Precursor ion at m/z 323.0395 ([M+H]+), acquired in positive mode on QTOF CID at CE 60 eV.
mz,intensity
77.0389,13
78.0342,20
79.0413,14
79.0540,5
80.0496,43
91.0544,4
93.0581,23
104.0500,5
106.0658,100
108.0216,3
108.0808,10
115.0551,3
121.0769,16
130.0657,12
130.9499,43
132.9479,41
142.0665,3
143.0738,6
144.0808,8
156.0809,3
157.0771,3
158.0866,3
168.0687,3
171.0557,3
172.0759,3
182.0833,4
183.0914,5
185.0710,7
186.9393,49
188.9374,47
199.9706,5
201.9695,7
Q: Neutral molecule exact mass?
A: 322.0317
Q: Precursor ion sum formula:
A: C14H16BrN2O2+
Q: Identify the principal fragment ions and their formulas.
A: 186.9393 C6H4BrO2+; 130.9499 C4H4Br+; 106.0658 C7H8N+; 93.0581 C6H7N+; 80.0496 C5H6N+
Q: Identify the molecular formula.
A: C14H15BrN2O2
Q: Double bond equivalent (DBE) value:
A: 8
Q: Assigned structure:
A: Cc1cc(Br)oc1C(=O)N(C)C(C)c1cccnc1
